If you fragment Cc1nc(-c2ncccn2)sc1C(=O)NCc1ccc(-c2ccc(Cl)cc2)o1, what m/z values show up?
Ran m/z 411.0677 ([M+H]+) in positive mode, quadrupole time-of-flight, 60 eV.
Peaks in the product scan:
191.026 (100) 128.062 (90) 127.054 (50) 178.044 (42) 138.995 (15) 221.050 (11) 204.023 (11) 176.028 (11) 106.040 (10) 163.031 (9) 70.995 (6) 111.000 (4) 137.016 (4)
